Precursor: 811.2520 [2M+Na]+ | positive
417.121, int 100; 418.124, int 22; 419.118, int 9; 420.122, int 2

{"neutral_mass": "394.1311", "formula": "C17H22N4O5S", "instrument": "Bruker timsTOF Pro 2", "collision_energy": "20 eV", "ccs": "281.9"}
